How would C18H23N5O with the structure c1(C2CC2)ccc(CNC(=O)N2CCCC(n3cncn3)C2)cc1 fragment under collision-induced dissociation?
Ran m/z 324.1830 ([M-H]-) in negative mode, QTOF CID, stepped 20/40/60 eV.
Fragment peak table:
mz	INTENSITY	label
68.0259	1.000	C2H2N3-
124.0857	0.022	C6H10N3-
144.0806	0.097	C10H10N-
172.0760	0.073	C11H10NO-
189.1037	0.023
324.1840	0.252
CCS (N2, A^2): 187.8
